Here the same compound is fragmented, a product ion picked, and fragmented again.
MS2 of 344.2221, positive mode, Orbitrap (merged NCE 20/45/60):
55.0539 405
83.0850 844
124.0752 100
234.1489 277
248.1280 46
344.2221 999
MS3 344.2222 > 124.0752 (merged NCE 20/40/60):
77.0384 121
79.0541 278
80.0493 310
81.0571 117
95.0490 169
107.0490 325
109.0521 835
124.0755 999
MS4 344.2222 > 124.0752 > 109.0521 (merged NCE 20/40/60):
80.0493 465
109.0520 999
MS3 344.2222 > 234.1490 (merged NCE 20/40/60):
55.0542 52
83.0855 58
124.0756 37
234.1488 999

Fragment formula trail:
C21H30NO3+ -(C14H20O2)-> C7H10NO+ -(CH3)-> C6H7NO+
C21H30NO3+ -(C7H10O)-> C14H20NO2+
Which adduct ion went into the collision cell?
[M+H]+
Empirical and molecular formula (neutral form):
C21H29NO3
In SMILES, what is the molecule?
Cc1cc(OC(=O)C2CCCCC2)ccc1NC(=O)C1CCCCC1
